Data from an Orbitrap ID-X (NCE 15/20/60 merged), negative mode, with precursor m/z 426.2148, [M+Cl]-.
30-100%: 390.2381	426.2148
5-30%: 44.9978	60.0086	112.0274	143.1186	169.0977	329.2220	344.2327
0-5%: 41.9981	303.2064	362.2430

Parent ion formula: C21H33ClN3O4-
Which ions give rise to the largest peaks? 390.2381 C21H32N3O4-; 344.2327 C20H30N3O2-; 329.2220 C20H29N2O2-; 303.2064 C18H27N2O2-; 169.0977 C8H13N2O2-; 143.1186 C7H15N2O-; 60.0086 CH2NO2-; 44.9978 CHO2-
The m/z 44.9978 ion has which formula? CHO2-
Give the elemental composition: C21H33N3O4
Annotated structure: c1ccc(CCCC(C(=O)NC(C(=O)NC)C(C)(C)C)C(C)N(O)C=O)cc1
